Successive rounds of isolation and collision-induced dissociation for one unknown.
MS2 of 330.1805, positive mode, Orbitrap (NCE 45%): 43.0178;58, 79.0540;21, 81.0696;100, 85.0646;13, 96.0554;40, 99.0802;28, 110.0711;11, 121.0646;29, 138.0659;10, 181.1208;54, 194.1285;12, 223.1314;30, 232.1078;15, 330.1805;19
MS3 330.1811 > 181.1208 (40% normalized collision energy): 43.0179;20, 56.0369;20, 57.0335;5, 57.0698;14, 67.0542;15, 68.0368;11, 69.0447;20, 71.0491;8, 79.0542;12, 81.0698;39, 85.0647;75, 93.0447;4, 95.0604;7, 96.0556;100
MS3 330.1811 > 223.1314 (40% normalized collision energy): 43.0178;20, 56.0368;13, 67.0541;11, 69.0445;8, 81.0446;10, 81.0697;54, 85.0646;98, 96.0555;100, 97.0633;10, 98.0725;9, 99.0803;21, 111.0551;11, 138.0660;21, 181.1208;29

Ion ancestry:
C18H24N3O3+ -(C9H9O2)-> C9H15N3O+
C18H24N3O3+ -(C7H7O)-> C11H17N3O2+
Question: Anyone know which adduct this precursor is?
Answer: [M+H]+
Question: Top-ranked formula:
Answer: C18H23N3O3
Question: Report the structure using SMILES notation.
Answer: Cc1ccccc1OCC(=O)Nc1cnn(CC2CCCCO2)c1
